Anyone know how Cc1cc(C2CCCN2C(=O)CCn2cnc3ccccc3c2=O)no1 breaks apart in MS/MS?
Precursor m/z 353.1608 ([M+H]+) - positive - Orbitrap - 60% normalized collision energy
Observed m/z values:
- above 30% of base peak: 55.0176 [C3H3O+],70.0648 [C4H8N+],147.0552 [C8H7N2O+]
- 5-30%: 153.1022 [C8H13N2O+]
- below 5%: 93.0570 [C6H7N+],94.0648 [C6H8N+],110.0962 [C7H12N+],136.0756 [C8H10NO+]
